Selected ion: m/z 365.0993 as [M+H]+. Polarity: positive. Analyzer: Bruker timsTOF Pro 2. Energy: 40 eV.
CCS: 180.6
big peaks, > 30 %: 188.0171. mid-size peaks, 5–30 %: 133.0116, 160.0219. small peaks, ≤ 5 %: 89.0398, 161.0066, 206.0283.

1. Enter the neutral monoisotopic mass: 364.0915
2. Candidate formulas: C17H20N2O3S2 (+1.3 ppm), C14H18F6O2S (-3.1 ppm), C16H25ClO3S2 (-3.7 ppm), C9H14ClF5N8 (-8.2 ppm), C18H10F2N6O (+9.9 ppm); 139 CHNOPSFCl formulas within 10 ppm
3. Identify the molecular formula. C17H20N2O3S2
4. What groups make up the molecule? amide; sulfone; benzene ring; piperidine; thiazole
5. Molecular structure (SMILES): CCS(=O)(=O)C1CCN(C(=O)c2ncsc2-c2ccccc2)CC1
